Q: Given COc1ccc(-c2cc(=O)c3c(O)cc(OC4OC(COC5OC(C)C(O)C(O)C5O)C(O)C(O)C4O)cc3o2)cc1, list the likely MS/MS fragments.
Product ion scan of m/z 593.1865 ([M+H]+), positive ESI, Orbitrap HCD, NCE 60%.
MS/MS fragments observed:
#1 285.076; 100
#2 270.052; 7
#3 242.057; 3
#4 85.028; 2
#5 71.049; 2
